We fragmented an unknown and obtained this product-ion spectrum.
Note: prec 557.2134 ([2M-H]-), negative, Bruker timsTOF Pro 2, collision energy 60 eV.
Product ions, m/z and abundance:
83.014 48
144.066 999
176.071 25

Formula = C14H17NO5
Smiles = O=C(O)CC1COCCN1C(=O)Cc1ccc(O)cc1
